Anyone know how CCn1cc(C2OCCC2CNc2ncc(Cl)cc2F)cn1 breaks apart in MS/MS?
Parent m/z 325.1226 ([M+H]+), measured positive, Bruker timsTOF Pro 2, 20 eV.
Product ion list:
325.1229 [0.03] C15H19ClFN4O+
179.1184 [0.25] C10H15N2O+
167.1188 [1.00] C9H15N2O+
159.0128 [0.15] C6H5ClFN2+
CCS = 172.2
